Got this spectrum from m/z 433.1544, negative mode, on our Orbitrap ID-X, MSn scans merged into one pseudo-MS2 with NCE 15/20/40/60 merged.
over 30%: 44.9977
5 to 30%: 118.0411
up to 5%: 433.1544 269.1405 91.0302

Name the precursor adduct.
[M+HCOO]-
Possible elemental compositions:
C20H17FN8 (+0.5 ppm), C15H29FO8S (-1.3 ppm), C19H24N4O3S (-1.8 ppm), C12H27ClFN6O3P (+1.8 ppm); 56 CHNOPSFCl formulas within 5 ppm
Which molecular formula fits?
C19H24N4O3S
Structure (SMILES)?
N#Cc1ccc(N2CCC(C(=O)N(C3CC3)C3CCS(=O)(=O)C3)CC2)nc1
